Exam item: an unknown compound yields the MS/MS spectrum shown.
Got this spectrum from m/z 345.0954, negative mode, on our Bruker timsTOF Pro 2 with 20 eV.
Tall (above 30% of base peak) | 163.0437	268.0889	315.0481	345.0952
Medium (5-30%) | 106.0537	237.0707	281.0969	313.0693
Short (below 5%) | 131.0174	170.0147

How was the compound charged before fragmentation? [M-H]-. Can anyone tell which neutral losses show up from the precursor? CH4O (methanol) to 313.0693. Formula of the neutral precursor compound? C14H22N2O4S2. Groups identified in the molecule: methoxy; aniline nitrogen; sulfonamide; benzene ring. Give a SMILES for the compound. COC(CS(=O)(=O)Nc1ccccc1N=S(C)(C)=O)C1CC1.
